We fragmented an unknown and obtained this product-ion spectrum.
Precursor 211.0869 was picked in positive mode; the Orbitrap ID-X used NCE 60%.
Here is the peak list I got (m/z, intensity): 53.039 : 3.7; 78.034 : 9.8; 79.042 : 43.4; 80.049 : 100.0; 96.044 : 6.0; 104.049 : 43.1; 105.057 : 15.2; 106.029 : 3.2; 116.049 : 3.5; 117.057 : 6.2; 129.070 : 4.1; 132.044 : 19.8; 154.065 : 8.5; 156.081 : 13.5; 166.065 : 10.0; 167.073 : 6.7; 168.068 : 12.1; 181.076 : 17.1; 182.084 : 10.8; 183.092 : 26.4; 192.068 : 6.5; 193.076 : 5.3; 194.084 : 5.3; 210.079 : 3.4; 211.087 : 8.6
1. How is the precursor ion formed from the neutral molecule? [M+H]+
2. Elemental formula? C13H10N2O
3. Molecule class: Organic oxygen compounds > Organooxygen compounds > Carbonyl compounds
4. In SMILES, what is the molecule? O=C(C=Cc1cccnc1)c1ccncc1
